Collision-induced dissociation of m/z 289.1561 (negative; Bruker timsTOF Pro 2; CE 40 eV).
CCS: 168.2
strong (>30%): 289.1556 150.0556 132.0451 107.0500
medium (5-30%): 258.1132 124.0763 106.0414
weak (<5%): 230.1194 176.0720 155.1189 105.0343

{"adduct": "[M-H]-", "formula": "C16H22N2O3", "smiles": "CNC(=O)C1CCC(NC(=O)c2cccc(C)c2O)CC1", "name": "2-hydroxy-3-methyl-N-[4-(methylcarbamoyl)cyclohexyl]benzamide"}
